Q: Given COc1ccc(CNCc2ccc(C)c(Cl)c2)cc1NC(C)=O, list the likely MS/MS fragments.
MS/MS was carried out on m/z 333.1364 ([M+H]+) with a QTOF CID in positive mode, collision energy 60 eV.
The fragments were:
tall (30-100%):
94.042 121.053 136.076 146.062
medium (5-30%):
91.055 93.057 105.034 147.068
